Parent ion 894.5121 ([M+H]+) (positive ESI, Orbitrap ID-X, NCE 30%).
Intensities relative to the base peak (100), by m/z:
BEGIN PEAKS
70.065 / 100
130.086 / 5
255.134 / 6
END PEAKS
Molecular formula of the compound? C50H67N7O8. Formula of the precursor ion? C50H68N7O8+. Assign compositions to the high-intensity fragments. 255.134 C12H19N2O4+, 130.086 C6H12NO2+, 70.065 C4H8N+. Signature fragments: 70.065 = pyrrolinium (proline/pyrrolidine immonium). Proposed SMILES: COC(=O)NC(C(=O)N1CCCC1C(=O)Nc1ccc(C2CCC(c3ccc(NC(=O)C4CCCN4C(=O)C(NC(=O)OC)C(C)C)cc3)N2c2ccc(C(C)(C)C)cc2)cc1)C(C)C. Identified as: Ombitasvir.
